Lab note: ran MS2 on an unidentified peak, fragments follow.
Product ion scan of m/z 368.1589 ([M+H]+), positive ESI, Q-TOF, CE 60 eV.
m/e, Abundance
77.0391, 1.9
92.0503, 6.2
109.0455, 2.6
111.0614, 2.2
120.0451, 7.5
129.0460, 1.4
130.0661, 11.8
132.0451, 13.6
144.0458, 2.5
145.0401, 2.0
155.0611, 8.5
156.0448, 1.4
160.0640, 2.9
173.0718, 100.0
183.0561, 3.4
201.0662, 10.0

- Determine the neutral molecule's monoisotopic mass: 367.1508
- Report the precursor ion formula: C18H21F3N3O2+
- What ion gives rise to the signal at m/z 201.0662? C11H9N2O2+
- What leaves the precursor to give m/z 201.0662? C7H12F3N
- So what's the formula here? C18H20F3N3O2
- What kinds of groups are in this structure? amide, benzene ring, pyrimidine, trifluoromethyl
- State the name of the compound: 3-(4-oxo-3,4-dihydroquinazolin-2-yl)-N-[3-(trifluoromethyl)cyclohexyl]propanamide
- Output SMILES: C(Cc1nc2ccccc2c(=O)[nH]1)C(=O)NC1CCCC(C(F)(F)F)C1
